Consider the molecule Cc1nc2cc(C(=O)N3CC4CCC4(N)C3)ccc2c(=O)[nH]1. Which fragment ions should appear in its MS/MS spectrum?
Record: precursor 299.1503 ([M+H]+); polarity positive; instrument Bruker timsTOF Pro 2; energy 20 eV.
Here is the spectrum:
+++ [30-100%]	187.051 [C10H7N2O2+] 299.151 [C16H19N4O2+]
++ [5-30%]	282.124 [C16H16N3O2+] 204.077 [C10H10N3O2+] 239.093 [C13H11N4O+] 281.141 [C16H17N4O+] 96.081 [C6H10N+]
Ion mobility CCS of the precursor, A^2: 197.1
